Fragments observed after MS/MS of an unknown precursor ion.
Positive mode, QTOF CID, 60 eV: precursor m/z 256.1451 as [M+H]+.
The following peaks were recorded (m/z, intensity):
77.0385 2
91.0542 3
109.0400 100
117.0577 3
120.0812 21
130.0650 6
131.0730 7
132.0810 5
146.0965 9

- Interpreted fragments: 146.0965 C10H12N+; 120.0812 C8H10N+; 109.0400 C5H5N2O+
- Key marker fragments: 91.0542 = benzyl/tropylium
- Formula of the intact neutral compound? C15H17N3O
- Sum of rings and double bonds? 9
- Functional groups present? amide, benzene ring, pyrazole
- Putative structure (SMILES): Cc1ccc2c(c1)CCCN2C(=O)c1cc(C)n[nH]1
